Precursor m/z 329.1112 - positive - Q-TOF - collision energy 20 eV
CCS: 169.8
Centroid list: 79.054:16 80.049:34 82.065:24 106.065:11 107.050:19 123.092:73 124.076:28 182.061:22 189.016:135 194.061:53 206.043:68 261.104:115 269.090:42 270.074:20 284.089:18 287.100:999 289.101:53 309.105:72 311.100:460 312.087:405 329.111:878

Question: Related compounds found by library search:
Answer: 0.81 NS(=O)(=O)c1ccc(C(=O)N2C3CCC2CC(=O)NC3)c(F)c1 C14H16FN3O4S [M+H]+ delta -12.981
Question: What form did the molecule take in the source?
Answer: [M+H]+
Question: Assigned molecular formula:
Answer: C15H15F3N2O3
Question: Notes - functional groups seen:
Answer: amide; lactam; benzene ring; pyrrolidine; aryl fluoride
Question: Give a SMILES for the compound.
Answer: O=C1CC2CCC(CN1)N2C(=O)c1cc(OC(F)F)ccc1F
